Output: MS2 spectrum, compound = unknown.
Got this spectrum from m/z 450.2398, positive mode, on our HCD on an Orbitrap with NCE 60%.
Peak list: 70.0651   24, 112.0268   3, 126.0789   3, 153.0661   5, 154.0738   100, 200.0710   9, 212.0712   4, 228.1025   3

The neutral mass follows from [M+H]+ as 450.2398 - 1.0073 = 449.2325 Da.
Of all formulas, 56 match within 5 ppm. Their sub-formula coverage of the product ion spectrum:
C23H32FN3O5 -0.2 ppm, 100%
C19H31N9O2S +0.8 ppm, 100%
C26H31N3O4 +2.4 ppm, 100%
Result: C26H31N3O4 (+2.4 ppm, RDBE 13). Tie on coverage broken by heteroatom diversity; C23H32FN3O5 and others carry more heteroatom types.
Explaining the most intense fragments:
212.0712 C13H10NO2+, loss of C13H22N2O2
200.0710 C12H10NO2+, loss of C14H22N2O2
154.0738 C7H10N2O2+, loss of C19H22NO2
153.0661 C7H9N2O2+, loss of C19H23NO2
70.0651 C4H8N+, loss of C22H24N2O4; pyrrolinium (proline/pyrrolidine immonium)
Portions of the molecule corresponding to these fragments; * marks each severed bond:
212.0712 *C1(*)C(=O)Nc2cc3c(cc21)C=CC(C)(C)O3
200.0710 *C(=O)Nc1cc2c(cc1*)C=CC(C)(C)O2
154.0738 *C1NC(=O)C2CCCN2C1=O
153.0661 *C1NC(=O)C2CCCN2C1=O
Thus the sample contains Asperversiamide H (C26H31N3O4), drawn as C=CC(C)(C)C1(CC2NC(=O)C3CCCN3C2=O)C(=O)Nc2cc3c(cc21)C=CC(C)(C)O3.
Compound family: Organoheterocyclic compounds > Benzopyrans > 1-benzopyrans
